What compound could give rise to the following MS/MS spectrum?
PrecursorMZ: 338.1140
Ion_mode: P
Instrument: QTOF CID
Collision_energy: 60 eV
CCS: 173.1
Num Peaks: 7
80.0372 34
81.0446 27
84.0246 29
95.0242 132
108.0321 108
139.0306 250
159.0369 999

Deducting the [M+H]+ adduct from the precursor gives 338.1140 - 1.0073 = 337.1067 Da.
There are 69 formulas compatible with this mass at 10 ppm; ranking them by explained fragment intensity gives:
C10H17ClFN7O3 +0.5 ppm, 100%
C15H16FN3O5 -2.0 ppm, 100%
C16H17F2N3OS +2.0 ppm, 100%
C13H15F4N3O3 +5.2 ppm, 100%
C12H17F2N3O6 -5.4 ppm, 100%
Fragment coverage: C16H17F2N3OS equals C15H16FN3O5. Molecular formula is C16H17F2N3OS (+2.0 ppm, RDBE 9).
Identify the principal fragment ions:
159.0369 C6H5F2N2O+, loss of C10H13NS
139.0306 C6H4FN2O+, loss of C10H14FNS
108.0321 C5H4N2O+, loss of C11H14F2NS
95.0242 C4H3N2O+, loss of C12H15F2NS
80.0372 C4H4N2+, loss of C12H14F2NOS
Fragment-to-structure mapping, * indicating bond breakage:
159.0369 *C(=O)c1ccn(CC(F)F)n1
108.0321 *Cn1ccc(C(*)=O)n1
95.0242 *C(=O)c1ccn(*)n1
80.0372 *Cn1ccc(*)n1
Conclusion: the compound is CC1(C)CN(C(=O)c2ccn(CC(F)F)n2)c2ccccc2S1, formula C16H17F2N3OS.
